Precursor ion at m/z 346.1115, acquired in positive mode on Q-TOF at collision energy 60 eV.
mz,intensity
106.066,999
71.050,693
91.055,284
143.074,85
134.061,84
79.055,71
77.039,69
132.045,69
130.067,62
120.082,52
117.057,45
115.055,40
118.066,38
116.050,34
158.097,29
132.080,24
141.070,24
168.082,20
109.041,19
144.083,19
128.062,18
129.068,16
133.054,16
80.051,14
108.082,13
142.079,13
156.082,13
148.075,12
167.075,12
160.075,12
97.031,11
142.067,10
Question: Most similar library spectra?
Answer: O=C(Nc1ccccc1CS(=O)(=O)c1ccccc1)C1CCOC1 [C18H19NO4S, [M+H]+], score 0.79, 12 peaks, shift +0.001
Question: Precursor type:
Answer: [M+H]+
Question: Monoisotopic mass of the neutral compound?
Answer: 345.1035
Question: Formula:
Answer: C18H19NO4S
Question: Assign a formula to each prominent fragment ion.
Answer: 106.066 C7H8N+, 91.055 C7H7+, 71.050 C4H7O+
Question: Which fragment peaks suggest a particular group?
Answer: 91.055 = benzyl/tropylium, 77.039 = phenyl
Question: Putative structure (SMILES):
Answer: O=C(Nc1ccccc1CS(=O)(=O)c1ccccc1)C1CCCO1
